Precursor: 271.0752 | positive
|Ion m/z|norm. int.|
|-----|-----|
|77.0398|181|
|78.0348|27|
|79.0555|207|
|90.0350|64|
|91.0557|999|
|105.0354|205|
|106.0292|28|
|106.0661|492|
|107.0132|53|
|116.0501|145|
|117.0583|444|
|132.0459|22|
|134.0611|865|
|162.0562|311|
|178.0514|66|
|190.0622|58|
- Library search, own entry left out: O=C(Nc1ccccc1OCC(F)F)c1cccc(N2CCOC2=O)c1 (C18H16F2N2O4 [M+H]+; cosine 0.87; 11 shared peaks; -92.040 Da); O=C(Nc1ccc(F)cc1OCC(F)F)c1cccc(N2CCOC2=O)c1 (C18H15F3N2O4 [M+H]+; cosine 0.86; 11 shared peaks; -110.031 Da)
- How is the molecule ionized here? [M+H]+
- Calculate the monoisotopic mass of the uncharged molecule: 270.0674
- Candidate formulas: C11H14N2O4S (+1.8 ppm), C9H19O5PS (-4.3 ppm), C10H19ClO4S (-4.9 ppm); 39 CHNOPSFCl formulas within 10 ppm
- Predicted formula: C11H14N2O4S
- Product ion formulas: 134.0611 C8H8NO+; 117.0583 C8H7N+; 106.0661 C7H8N+
- To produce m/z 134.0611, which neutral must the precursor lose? C3H7NO3S
- Any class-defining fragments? 77.0398 = phenyl
- Sum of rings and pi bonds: 6
- Structure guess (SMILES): CN(C)S(=O)(=O)c1ccc(N2CCOC2=O)cc1
- Instrument: Bruker timsTOF Pro 2
- Which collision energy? 40 eV
- Collision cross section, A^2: 159.5
